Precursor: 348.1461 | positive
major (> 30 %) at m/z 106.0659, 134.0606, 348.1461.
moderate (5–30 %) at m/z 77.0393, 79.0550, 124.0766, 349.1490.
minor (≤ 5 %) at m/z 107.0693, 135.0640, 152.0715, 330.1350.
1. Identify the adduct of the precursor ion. [M+H]+
2. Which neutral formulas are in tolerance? C19H17N5O2 (+1.7 ppm), C12H27Cl2N3O4 (+2.8 ppm), C16H27ClNO3P (-8.3 ppm); 63 CHNOPSFCl formulas within 10 ppm
3. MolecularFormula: C19H17N5O2
4. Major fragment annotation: 106.0659 C7H8N+; 79.0550 C6H7+; 77.0393 C6H5+
5. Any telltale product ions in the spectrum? 77.0393 = phenyl
6. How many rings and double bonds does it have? 14
7. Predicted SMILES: Cc1ccc(-c2nc(-c3cccc(-n4c(C)c[nH]c4=O)c3)no2)nc1C
8. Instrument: Bruker timsTOF Pro 2
9. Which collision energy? 20/40/60 eV combined
10. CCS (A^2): 190.6
